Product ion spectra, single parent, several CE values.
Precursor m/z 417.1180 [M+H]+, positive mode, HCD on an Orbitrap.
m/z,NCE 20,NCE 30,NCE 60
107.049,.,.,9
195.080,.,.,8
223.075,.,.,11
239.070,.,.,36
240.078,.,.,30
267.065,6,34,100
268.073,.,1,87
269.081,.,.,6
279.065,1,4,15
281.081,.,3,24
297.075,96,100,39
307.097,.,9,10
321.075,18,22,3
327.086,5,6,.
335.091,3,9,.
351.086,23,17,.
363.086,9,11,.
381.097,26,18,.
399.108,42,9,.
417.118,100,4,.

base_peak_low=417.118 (C21H21O9+); base_peak_high=267.065 (C16H11O4+)
Peak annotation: 399.108 C21H19O8+, 381.097 C21H17O7+, 363.086 C21H15O6+, 351.086 C20H15O6+, 321.075 C19H13O5+, 297.075 C17H13O5+, 281.081 C17H13O4+, 279.065 C17H11O4+
Write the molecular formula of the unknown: C21H20O9
Any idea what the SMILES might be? O=c1c(-c2ccc(O)cc2)coc2c(C3OC(CO)C(O)C(O)C3O)c(O)ccc12
Name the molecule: Puerarin
Typical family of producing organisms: Fabaceae
